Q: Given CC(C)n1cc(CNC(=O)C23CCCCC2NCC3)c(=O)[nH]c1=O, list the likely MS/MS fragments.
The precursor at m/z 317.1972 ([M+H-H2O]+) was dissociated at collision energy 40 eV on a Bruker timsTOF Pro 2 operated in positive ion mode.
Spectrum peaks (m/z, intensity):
+++ (> 30 %): 112.0767
++ (5–30 %): 118.0636, 189.1027
Collision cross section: 170.1
